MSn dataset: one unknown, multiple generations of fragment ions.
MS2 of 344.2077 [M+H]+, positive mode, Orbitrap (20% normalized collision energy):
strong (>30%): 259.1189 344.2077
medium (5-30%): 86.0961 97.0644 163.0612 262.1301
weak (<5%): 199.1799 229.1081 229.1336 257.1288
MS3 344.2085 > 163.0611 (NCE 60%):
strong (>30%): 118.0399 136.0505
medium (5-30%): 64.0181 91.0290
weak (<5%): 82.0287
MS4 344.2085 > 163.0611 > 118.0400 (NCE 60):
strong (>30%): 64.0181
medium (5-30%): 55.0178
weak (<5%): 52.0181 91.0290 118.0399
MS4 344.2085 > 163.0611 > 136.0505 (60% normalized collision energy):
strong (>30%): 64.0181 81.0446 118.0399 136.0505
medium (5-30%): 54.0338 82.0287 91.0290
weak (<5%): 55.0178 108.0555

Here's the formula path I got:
C18H26N5O2+ -(C11H19NO)-> C7H7N4O+ -(CH3NO)-> C6H4N3+
C18H26N5O2+ -(C11H19NO)-> C7H7N4O+ -(CHN)-> C6H6N3O+
Formula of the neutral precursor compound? C18H25N5O2. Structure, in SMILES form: O=C(NCC1(N2CCCCC2)CCOCC1)c1ccc2[nH]cnc2n1.
